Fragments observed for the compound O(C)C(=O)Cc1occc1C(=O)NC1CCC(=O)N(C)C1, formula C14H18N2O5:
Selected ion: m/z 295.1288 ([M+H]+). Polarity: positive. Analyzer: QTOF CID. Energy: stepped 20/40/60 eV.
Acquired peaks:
strong (>30%): 295.1296 [C14H19N2O5+] 139.0399 [C7H7O3+] 109.0293 [C6H5O2+]
medium (5-30%): 264.0875 [C13H14NO5+] 263.1032 [C13H15N2O4+] 232.0610 [C12H10NO4+] 167.0348 [C8H7O4+] 129.1030 [C6H13N2O+] 112.0763 [C6H10NO+]
weak (<5%): 135.0083 [C7H3O3+] 130.0871 111.0450 [C6H7O2+]
